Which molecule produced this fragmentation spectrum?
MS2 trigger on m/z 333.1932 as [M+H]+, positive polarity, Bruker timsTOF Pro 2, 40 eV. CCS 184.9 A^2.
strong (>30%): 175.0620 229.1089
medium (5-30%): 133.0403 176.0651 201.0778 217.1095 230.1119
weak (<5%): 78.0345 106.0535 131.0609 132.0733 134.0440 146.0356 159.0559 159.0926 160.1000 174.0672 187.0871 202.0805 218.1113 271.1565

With [M+H]+ as the ion type, we get M = 333.1932 - 1.0073 = 332.1859.
Filtering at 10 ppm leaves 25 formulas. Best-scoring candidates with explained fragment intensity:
C17H24N4O3 +3.3 ppm, 92%
C17H32O2S2 +4.7 ppm, 77%
C13H28F3N2O2P +5.6 ppm, 80%
C14H25F5N2O -8.4 ppm, 58%
Record: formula C17H24N4O3; mass accuracy +3.3 ppm; RDBE 8; chosen by fragment support.
Fragment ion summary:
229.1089 C12H13N4O+, loss of C5H12O2
217.1095 C11H13N4O+, loss of C6H12O2
201.0778 C10H9N4O+, loss of C7H16O2
175.0620 C8H7N4O+, loss of C9H18O2
160.1000 C10H12N2+, loss of C7H13N2O3
159.0926 C10H11N2+, loss of C7H14N2O3
These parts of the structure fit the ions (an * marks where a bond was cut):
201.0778 *N(*)c1cc(-c2nc(C(C)C)no2)ccn1
160.1000 *c1ccnc(N2CCC(*)CC2)c1
159.0926 *c1ccnc(N2CCC(*)CC2)c1
Our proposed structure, CC(C)c1noc(-c2ccnc(N3CCC(OCCO)CC3)c2)n1, matches the formula C17H24N4O3.
